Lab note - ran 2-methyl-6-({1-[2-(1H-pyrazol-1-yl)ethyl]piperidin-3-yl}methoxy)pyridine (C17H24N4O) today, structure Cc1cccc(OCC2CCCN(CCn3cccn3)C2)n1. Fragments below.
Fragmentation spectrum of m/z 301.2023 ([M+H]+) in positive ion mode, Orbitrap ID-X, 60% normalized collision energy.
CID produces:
42.0337 / 0.06 | 55.0539 / 0.03
56.0492 / 0.03 | 70.0647 / 1.00
81.0695 / 0.07 | 82.0647 / 0.03
83.0725 / 0.02 | 95.0599 / 0.04
96.0803 / 0.04 | 124.1116 / 0.38
192.1491 / 0.05
